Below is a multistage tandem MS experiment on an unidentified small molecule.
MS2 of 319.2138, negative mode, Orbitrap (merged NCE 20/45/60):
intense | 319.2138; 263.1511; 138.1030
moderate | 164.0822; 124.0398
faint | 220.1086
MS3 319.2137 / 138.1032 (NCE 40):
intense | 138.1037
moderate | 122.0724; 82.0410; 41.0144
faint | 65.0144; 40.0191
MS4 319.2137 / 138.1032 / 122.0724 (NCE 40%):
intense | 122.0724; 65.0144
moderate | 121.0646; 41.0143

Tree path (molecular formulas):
C17H27N4O2-, minus C10H15NO2 gives C7H12N3-, minus CH4 gives C6H8N3-
{"adduct": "[M-H]-", "formula": "C17H28N4O2", "smiles": "n1(C(C)(C)C)nc(C(C)(C)C)cc1NC(=O)C1CC(=O)N(C)C1"}
